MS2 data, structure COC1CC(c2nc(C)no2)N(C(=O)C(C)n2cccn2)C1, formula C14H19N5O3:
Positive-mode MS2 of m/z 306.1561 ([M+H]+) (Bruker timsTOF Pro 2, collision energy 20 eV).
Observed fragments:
95.0605 [46] | 100.0759 [10] | 126.0917 [5] | 154.0869 [2] | 184.1085 [5] | 210.1243 [14]
222.1242 [29] | 238.1191 [19] | 306.1565 [100]
